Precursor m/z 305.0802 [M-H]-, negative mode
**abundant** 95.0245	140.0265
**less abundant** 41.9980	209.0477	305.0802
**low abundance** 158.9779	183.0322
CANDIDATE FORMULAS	C8H15F4N4O2P (+2.0 ppm), C11H21ClF2O3S (+2.2 ppm), C14H15ClN4O2 (-2.9 ppm), C6H17Cl2FN8O (-3.8 ppm), C17H16F2OS (-5.0 ppm); 36 CHNOPSFCl formulas within 5 ppm
FORMULA	C14H15ClN4O2
FRAGMENTS	183.0322 C8H8ClN2O-, 95.0245 C4H3N2O-, 41.9980 CNO-
SMILES	c1(Cl)cccc(NC(=O)NCCn2ncccc2=O)c1C
INSTRUMENT	Orbitrap ID-X
COLLISION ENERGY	NCE 15
